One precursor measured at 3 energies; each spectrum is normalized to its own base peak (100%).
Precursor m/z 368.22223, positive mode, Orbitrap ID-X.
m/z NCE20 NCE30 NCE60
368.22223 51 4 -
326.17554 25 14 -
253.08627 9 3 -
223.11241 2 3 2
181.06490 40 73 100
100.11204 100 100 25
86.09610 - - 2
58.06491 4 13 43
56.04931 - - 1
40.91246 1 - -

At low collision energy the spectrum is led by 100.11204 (C6H14N+); at high energy, 181.06490 (C13H9O+) takes over.
Anyone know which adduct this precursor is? [M]+. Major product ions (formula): 326.17554 C20H24NO3+, 181.06490 C13H9O+, 100.11204 C6H14N+. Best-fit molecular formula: C23H30NO3+. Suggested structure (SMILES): CC(C)[N+](C)(CCOC(=O)C1c2ccccc2Oc2ccccc21)C(C)C. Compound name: propantheline.
